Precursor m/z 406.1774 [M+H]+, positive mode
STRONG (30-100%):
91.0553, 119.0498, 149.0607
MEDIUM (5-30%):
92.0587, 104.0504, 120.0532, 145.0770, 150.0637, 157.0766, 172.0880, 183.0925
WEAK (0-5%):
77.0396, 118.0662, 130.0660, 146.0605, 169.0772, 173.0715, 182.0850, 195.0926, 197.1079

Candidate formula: C23H23N3O4
Assign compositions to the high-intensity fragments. 157.0766 C10H9N2+, 149.0607 C9H9O2+, 145.0770 C9H9N2+, 119.0498 C8H7O+, 91.0553 C7H7+
Proposed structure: c1cc(C(C)NC(=O)C2CCOC2c2cnn(-c3ccccc3)c2)cc2c1OCO2
Which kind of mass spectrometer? Bruker timsTOF Pro 2
Energy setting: 60 eV
Collision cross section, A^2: 197.6
